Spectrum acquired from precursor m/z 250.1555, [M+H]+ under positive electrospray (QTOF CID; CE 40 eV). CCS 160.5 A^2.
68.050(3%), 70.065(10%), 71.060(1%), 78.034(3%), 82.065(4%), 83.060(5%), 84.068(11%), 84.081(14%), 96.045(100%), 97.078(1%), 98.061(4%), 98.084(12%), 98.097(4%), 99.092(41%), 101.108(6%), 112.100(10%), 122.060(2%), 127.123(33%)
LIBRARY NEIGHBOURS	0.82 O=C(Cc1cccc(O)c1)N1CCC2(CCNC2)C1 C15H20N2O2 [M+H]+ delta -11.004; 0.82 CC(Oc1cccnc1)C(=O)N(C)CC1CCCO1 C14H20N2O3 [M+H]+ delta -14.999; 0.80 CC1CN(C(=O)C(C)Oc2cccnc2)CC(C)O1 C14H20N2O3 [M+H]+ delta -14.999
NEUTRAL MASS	249.1477
FORMULA	C13H19N3O2
PRECURSOR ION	C13H20N3O2+
FRAGMENTS	127.123 C7H15N2+, 112.100 C6H12N2+, 99.092 C5H11N2+, 98.084 C5H10N2+, 96.045 C5H6NO+, 84.081 C5H10N+, 84.068 C4H8N2+, 70.065 C4H8N+
SMILES	CC(Oc1cccnc1)C(=O)N1CCNCC1C
